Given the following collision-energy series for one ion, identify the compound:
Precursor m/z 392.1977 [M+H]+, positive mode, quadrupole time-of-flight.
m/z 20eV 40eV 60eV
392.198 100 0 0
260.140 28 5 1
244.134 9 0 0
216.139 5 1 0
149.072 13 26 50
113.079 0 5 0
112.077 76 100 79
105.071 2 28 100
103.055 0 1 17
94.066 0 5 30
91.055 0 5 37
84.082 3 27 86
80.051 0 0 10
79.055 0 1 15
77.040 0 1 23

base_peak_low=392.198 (C23H26N3O3+); base_peak_high=105.071 (C8H9+)
{"fragments": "260.140 C14H18N3O2+; 149.072 C8H9N2O+; 112.077 C6H10NO+; 105.071 C8H9+; 103.055 C8H7+; 94.066 C6H8N+; 91.055 C7H7+; 84.082 C5H10N+", "formula": "C23H25N3O3", "smiles": "Cc1nc2ccc(NC(=O)C3CCN(C(=O)CCc4ccccc4)CC3)cc2o1"}
